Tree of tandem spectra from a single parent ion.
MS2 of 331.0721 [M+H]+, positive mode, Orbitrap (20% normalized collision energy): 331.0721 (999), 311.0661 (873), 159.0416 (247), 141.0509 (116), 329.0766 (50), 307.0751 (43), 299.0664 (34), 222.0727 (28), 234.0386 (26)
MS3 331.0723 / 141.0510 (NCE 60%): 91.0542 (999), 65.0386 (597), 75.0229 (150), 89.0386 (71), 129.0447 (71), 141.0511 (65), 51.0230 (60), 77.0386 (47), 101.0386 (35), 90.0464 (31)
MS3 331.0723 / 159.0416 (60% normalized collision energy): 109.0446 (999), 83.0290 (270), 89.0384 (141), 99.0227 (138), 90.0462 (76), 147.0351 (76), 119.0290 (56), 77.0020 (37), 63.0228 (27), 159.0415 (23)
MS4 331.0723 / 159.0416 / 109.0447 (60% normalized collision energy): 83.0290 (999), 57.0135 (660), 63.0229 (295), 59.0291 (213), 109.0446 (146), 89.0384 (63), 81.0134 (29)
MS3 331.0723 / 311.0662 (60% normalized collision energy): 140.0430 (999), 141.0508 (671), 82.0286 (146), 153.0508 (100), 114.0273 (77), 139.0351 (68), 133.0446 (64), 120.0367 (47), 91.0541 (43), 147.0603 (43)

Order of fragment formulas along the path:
C14H14F3N2O2S+, minus C6H7FN2O2S gives C8H7F2+
C14H14F3N2O2S+, minus C6H8N2O2S gives C8H6F3+, minus CF2 gives C7H6F+
C14H14F3N2O2S+, minus FH gives C14H13F2N2O2S+
- Best-fit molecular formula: C14H13F3N2O2S
- Structure, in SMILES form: Cn1c(SCc2cccc(C(F)(F)F)c2)cc(=O)n(C)c1=O
- Common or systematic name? 1,3-dimethyl-6-{[3-(trifluoromethyl)benzyl]sulfanyl}-2,4(1H,3H)-pyrimidinedione
